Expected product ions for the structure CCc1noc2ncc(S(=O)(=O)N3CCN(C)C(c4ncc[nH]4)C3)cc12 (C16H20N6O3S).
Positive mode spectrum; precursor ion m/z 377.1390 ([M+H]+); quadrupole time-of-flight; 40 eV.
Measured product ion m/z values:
strong (>30%): 97.0762
medium (5-30%): 69.0448 98.0838 309.1020
weak (<5%): 82.0524 122.0717
CCS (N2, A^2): 190.1
